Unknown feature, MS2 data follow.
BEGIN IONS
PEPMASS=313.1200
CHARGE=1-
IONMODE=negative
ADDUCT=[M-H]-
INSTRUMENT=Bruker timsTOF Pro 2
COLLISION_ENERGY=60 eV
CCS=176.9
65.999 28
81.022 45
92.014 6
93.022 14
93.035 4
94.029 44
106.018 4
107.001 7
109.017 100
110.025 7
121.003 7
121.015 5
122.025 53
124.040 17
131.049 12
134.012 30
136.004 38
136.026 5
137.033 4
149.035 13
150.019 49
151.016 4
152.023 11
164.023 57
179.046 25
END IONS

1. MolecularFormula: C17H18N2O4
2. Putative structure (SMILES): COc1cc(=O)[nH]cc1C(=O)N1CCCC1c1ccc(O)cc1
